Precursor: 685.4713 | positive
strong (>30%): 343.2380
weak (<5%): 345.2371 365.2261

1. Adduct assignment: [2M+H]+
2. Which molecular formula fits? C21H30N2O2
3. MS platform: Bruker timsTOF Pro 2
4. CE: 20 eV
5. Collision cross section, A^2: 272.6
